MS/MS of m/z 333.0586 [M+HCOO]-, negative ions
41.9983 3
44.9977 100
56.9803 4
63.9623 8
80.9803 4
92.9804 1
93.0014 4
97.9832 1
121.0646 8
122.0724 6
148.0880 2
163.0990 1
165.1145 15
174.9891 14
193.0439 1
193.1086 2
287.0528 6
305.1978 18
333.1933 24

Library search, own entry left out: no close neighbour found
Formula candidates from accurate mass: C11H16N2O3S2 (+0.6 ppm), C7H12F3N4O3P (+1.7 ppm), C10H18ClFO4S (+1.9 ppm), C16H10F2O3 (+2.1 ppm), C10H12N2O8 (+3.6 ppm); 25 CHNOPSFCl formulas within 5 ppm
Best-fit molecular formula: C11H16N2O3S2
Assign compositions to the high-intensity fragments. 287.0528 C11H15N2O3S2-; 174.9891 C6H7O2S2-; 93.0014 C2H5O2S-; 80.9803 C4HS-; 63.9623 O2S-
Which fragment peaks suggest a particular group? 41.9983 = cyanate
Rings/DBs: 5
What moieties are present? sulfone, urea, thiophene
Write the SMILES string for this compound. CCS(=O)(=O)c1ccc(CNC(=O)N2CCC2)s1
Instrument: Orbitrap ID-X, MSn scans merged into one pseudo-MS2
Which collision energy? merged NCE 15/20/40/60
